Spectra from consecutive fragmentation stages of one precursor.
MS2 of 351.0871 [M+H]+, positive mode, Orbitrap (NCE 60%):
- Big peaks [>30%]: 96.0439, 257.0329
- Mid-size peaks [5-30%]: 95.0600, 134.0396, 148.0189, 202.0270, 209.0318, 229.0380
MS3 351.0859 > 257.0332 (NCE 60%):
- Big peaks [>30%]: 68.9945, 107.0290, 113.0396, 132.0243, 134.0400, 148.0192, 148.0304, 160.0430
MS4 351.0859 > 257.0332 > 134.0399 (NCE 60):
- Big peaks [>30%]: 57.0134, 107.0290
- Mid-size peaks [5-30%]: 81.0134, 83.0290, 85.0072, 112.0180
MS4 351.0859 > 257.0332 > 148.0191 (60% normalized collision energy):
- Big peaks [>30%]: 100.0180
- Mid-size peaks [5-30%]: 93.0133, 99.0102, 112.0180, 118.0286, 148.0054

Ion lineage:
C16H11F4N4O+ -(C5H6N2)-> C11H5F4N2O+
FORMULA: C16H10F4N4O
SMILES: O=C(Nc1ccncc1)c1cnn(-c2ccccc2F)c1C(F)(F)F
NAME: 1-(2-fluorophenyl)-N-(pyridin-4-yl)-5-(trifluoromethyl)-1H-pyrazole-4-carboxamide
